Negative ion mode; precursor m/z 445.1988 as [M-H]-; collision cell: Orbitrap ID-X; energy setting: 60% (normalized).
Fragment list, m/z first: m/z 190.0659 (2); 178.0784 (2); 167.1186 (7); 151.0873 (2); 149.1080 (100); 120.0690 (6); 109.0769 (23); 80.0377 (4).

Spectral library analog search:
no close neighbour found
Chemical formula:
C24H26N6O3
Q: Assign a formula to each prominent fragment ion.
167.1186 C9H15N2O-, 149.1080 C9H13N2-, 120.0690 C7H8N2-, 109.0769 C6H9N2-
How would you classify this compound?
Biphenyls and derivatives
2D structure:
CCCc1nc(C(C)(C)O)c(C(=O)O)n1Cc1ccc(-c2ccccc2-c2nn[nH]n2)cc1
Structure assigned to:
Olmesartan
